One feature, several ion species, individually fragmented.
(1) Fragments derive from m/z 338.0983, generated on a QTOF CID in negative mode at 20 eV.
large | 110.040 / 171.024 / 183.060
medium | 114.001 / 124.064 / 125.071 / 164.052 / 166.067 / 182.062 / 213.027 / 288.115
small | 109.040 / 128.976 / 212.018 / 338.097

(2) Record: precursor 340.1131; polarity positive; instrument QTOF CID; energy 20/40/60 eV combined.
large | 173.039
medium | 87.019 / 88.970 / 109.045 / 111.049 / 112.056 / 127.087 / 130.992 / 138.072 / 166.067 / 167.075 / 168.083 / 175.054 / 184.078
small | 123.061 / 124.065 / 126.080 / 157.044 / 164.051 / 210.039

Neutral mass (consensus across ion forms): 339.1056 from 338.0983 as [M-H]-, 339.1058 from 340.1131 as [M+H]+
{"formula": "C15H18FN3O3S", "fragments": "from the [M-H]- precursor, 213.027 C9H8FNO2S-, 183.060 C8H11N2OS-, 124.064 C6H8N2O-, 114.001 C4H4NOS-, 110.040 C6H5FN-", "smiles": "CC(C)c1noc(CS(=O)C(C)C(=O)Nc2cccc(F)c2)n1", "name": "N-(3-fluorophenyl)-2-{[3-(propan-2-yl)-1,2,4-oxadiazol-5-yl]methanesulfinyl}propanamide"}
